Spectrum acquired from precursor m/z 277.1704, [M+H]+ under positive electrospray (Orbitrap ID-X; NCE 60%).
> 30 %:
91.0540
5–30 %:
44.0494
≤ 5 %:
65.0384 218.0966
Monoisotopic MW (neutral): 276.1626. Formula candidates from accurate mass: C19H20N2 (+1.7 ppm), C11H21F5N2 (+2.3 ppm), C16H21FN2O (-2.4 ppm), C11H24N4O2S (+4.1 ppm); 7 CHNOPSFCl formulas within 5 ppm. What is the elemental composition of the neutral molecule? C19H20N2. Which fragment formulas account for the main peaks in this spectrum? 91.0540 C7H7+, 44.0494 C2H6N+. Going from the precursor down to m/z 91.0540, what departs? C12H14N2. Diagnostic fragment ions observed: 91.0540 = benzyl/tropylium. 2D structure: CN1CCc2c(c3ccccc3n2Cc2ccccc2)C1. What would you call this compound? Mebhydrolin.
